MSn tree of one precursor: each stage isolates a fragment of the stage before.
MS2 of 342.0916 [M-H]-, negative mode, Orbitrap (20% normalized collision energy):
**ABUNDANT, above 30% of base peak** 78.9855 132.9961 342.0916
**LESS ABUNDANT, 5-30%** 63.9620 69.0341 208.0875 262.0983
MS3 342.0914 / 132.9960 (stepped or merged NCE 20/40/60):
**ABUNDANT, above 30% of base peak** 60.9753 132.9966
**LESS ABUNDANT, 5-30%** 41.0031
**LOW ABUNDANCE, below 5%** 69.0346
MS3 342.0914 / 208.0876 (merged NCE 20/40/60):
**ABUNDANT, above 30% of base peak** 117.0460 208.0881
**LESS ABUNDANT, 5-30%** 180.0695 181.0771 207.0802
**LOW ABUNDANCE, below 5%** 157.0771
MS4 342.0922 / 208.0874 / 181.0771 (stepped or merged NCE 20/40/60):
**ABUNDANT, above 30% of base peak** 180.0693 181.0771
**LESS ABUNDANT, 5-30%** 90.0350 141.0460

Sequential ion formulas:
C17H16N3O3S-, minus C13H11N3 gives C4H5O3S-
C17H16N3O3S-, minus C4H6O3S gives C13H10N3-, minus CHN gives C12H9N2-
Question: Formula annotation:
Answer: C17H17N3O3S
Question: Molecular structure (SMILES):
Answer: CS(=O)(=O)CCC(=O)Nc1ccc(-n2cnc3ccccc32)cc1
